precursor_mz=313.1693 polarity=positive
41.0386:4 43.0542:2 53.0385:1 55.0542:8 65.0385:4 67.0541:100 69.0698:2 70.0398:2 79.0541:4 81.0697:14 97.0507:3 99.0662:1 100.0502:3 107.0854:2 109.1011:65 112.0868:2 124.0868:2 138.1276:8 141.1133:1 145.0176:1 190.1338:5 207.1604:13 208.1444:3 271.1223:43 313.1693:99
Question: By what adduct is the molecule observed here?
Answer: [M+H]+
Question: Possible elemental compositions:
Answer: C14H24N4O2S (+0.1 ppm), C14H21F5N2 (-1.5 ppm), C12H26FN2O4P (+1.9 ppm), C11H22F2N4O4 (+3.6 ppm), C13H28O6S (+4.4 ppm); 13 CHNOPSFCl formulas within 5 ppm
Question: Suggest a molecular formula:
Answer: C14H24N4O2S
Question: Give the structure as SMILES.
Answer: n1cnn(C(C)C)c1CNS(=O)(=O)CC12CCC(CC1)C2
Question: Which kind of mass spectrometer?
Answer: Orbitrap ID-X, MSn scans merged into one pseudo-MS2
Question: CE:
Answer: NCE 20/30/40/60 merged
